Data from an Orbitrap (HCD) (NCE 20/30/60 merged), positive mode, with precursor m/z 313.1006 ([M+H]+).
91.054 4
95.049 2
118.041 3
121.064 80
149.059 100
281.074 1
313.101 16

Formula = C17H16N2O2S
Precursor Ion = C17H17N2O2S+
Fragments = 149.059 C9H9O2+; 121.064 C8H9O+; 91.054 C7H7+
Smiles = COC(=O)c1ccc(CSc2nc(C)cc(C)c2C#N)cc1
